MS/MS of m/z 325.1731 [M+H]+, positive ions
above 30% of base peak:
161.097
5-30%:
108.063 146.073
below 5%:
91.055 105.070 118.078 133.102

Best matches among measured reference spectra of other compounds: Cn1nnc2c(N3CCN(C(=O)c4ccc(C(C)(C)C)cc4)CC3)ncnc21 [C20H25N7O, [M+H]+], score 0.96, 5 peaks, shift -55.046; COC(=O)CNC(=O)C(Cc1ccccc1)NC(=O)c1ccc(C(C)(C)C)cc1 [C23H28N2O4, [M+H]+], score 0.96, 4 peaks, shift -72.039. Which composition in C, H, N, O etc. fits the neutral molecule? C17H22F2N2O2. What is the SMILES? CC(C)(C)c1ccc(C(=O)NCC(=O)N2CCC2C(F)F)cc1. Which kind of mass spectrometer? Bruker timsTOF Pro 2. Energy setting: 40 eV. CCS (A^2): 255.1.
